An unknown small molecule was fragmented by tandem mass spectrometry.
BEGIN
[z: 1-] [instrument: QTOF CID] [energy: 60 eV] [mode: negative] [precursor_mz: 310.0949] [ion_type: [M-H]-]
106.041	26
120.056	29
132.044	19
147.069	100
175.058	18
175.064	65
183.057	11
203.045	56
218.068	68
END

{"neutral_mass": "311.1018", "precursor_ion": "C15H12N5O3-", "fragments": "218.068 C9H8N5O2-", "formula": "C15H13N5O3", "rdbe": "12", "class": "Azoles", "groups": "phenol, benzene ring, imidazole, pyrimidine", "smiles": "Cc1cn2c3c(=O)[nH]c(=O)n(C)c3nc2n1-c1cccc(O)c1"}
